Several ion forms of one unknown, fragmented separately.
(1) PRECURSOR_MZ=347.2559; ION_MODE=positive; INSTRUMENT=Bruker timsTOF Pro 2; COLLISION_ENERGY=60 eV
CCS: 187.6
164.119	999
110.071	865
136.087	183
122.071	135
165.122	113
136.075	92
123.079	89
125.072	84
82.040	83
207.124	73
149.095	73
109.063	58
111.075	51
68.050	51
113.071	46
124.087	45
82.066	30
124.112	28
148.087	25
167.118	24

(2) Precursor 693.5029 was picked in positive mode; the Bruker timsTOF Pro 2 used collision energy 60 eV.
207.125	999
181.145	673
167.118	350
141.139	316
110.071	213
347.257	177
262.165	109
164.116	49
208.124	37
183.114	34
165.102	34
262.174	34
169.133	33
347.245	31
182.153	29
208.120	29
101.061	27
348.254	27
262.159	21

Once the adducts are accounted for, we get 346.2486 from 347.2559 as [M+H]+; 346.2478 from 693.5029 as [2M+H]+.
Give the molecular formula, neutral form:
C18H30N6O
Fragment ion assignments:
from the [2M+H]+ precursor, 207.125 C10H15N4O+, 181.145 C9H17N4+, 167.118 C9H15N2O+, 141.139 C8H17N2+, 110.071 C5H8N3+
Structure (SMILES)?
CC(C)C(NC(=O)NC1CCN(CC2CC2)C1)c1nnc2n1CCC2
What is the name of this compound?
3-[1-(cyclopropylmethyl)pyrrolidin-3-yl]-1-(2-methyl-1-{5H,6H,7H-pyrrolo[2,1-c][1,2,4]triazol-3-yl}propyl)urea
